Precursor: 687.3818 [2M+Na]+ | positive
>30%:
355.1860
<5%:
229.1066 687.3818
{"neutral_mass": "332.1961", "formula": "C16H24N6O2", "fragments": "355.1860 C16H24N6NaO2+; 229.1066 C10H14N4NaO+", "smiles": "CCCCc1nc(CN2CCCC(c3cc(C(N)=O)[nH]n3)C2)no1", "instrument": "Bruker timsTOF Pro 2", "collision_energy": "20 eV", "ccs": "253.2"}
